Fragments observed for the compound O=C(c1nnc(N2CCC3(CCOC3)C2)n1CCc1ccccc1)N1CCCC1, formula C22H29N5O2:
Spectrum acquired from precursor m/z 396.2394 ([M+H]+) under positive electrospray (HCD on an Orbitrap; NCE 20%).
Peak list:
minor:
44.0253	105.0698 [C8H9+]
moderate:
292.1771 [C14H22N5O2+]
major:
396.2394 [C22H30N5O2+]
